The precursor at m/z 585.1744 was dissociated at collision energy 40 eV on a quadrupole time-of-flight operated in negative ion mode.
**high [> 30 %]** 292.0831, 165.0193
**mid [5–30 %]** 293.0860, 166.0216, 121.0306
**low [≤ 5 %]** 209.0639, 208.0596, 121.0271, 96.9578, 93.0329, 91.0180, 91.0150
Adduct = [2M-H]-
Formula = C14H15NO6
Fragments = 292.0831 C14H14NO6-; 121.0306 C7H5O2-
Smiles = O=C(O)CC1CN(C(=O)c2ccc3c(c2)OCO3)CCO1
